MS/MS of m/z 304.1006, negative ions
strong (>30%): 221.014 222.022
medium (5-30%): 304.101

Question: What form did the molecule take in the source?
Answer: [M-H]-
Question: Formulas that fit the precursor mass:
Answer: C16H19NO3S (-2.3 ppm), C9H22ClFN3O3P (+2.4 ppm), C6H15ClF3N9 (-4.0 ppm), C9H19N7OS2 (-4.5 ppm); 19 CHNOPSFCl formulas within 5 ppm
Question: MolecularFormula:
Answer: C16H19NO3S
Question: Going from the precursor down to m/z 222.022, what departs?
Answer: C6H10
Question: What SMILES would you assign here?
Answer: Cn1c(=O)c([S+]([O-])C2CCCCC2)c(O)c2ccccc21
Question: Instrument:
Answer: Orbitrap ID-X
Question: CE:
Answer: 20% (normalized)
